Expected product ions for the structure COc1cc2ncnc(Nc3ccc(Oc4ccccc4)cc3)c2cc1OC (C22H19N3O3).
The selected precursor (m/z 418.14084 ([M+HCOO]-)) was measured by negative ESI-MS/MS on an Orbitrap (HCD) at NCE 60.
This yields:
MZ: 314.09244 342.08710 220.05026 356.10318 328.10678 341.07922 93.03424
rel. int.: 999 738 279 228 146 140 132
annotation: [C19H12N3O2-] [C20H12N3O3-] - [C21H14N3O3-] - - [C6H5O-]
